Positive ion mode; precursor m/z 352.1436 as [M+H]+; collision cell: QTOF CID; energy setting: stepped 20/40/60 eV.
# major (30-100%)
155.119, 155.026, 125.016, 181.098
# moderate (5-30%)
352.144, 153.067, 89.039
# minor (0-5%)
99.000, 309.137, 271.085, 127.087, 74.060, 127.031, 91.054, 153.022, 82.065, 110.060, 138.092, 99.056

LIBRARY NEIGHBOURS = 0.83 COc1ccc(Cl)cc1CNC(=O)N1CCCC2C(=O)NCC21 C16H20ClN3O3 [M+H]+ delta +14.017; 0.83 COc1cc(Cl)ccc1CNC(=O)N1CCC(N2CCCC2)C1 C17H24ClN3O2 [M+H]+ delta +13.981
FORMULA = C17H22ClN3O3
FRAGMENTS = 181.098 C9H13N2O2+, 155.119 C8H15N2O+, 155.026 C8H8ClO+, 153.067 C7H9N2O2+, 127.087 C6H11N2O+, 125.016 C7H6Cl+, 99.000 C5H4Cl+, 89.039 C7H5+
SMILES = COc1cc(Cl)ccc1CNC(=O)N1CC(NC(=O)C2CCC2)C1
